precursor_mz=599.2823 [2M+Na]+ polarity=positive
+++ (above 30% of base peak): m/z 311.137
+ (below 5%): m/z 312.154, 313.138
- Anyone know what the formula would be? C16H20N2O3
- Instrument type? Bruker timsTOF Pro 2
- Which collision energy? stepped 20/40/60 eV
- CCS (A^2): 225.1
